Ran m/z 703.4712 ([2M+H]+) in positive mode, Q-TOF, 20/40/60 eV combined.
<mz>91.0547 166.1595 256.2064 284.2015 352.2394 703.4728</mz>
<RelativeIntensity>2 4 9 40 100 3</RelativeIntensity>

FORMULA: C22H29N3O
FRAGMENTS: 352.2394 C22H30N3O+, 284.2015 C19H26NO+, 256.2064 C18H26N+
DIAGNOSTIC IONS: 91.0547 = benzyl/tropylium
SMILES: CC1CCN(C(=O)c2ccc(Cn3cccn3)cc2)CC12CCCCC2
